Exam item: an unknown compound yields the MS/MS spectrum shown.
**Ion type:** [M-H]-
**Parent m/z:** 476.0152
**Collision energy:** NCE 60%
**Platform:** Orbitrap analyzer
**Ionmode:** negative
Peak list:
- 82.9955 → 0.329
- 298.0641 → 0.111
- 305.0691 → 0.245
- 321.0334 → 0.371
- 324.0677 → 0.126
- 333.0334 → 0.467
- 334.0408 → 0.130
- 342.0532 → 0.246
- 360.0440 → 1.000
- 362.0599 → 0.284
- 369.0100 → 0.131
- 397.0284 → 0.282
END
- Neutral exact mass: 477.0229
- Which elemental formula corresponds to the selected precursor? C20H13Cl2FN5O2S-
- Exercise: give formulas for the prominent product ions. 362.0599 C19H10ClFN5-
- What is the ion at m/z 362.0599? C19H10ClFN5-
- Loss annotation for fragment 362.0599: CH3ClO2S
- What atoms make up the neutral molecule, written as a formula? C20H14Cl2FN5O2S
- DBE: 15
- Structural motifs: aniline nitrogen, sulfonamide, benzene ring, pyridine, pyrimidine, aryl fluoride, aryl chloride
- Resolved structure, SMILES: Fc1ccc(Nc2ncnc3ccc(-c4cnc(Cl)c(NS(C)(=O)=O)c4)cc23)cc1Cl
